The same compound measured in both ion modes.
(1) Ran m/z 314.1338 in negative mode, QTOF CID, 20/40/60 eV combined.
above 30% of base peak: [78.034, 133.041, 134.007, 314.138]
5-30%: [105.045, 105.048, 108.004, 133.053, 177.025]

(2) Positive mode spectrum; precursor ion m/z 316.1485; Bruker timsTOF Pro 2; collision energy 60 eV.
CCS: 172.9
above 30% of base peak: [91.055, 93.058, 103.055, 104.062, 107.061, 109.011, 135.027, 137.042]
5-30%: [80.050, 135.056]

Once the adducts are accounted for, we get 315.1411 from 314.1338 as [M-H]-, 315.1412 from 316.1485 as [M+H]+.
{"formula": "C17H21N3OS", "fragments": "from the [M-H]- precursor, 177.025 C9H7NOS-; 133.041 C7H5N2O-; 108.004 C6H4S-; 105.045 C6H5N2-; 78.034 C5H4N-", "smiles": "c1cc(C(C)NC(=O)NCc2ccncc2)ccc1SCC"}
